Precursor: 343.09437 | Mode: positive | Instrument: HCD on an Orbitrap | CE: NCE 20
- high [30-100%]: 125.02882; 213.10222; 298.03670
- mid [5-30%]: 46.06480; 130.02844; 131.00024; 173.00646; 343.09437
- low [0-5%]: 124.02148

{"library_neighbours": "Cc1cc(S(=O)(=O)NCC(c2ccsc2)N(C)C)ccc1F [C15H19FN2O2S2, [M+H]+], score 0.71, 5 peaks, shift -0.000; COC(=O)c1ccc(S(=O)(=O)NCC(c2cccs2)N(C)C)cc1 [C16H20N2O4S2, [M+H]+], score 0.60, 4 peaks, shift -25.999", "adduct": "[M+H]+", "neutral_mass": "342.0884", "formula": "C17H15ClN4O2", "fragments": "298.03670 C15H9ClN3O2+, 213.10222 C13H13N2O+, 130.02844 C8H4NO+", "smiles": "N#Cc1cccc(C(=O)N2CCC(Oc3ncc(Cl)cn3)CC2)c1"}
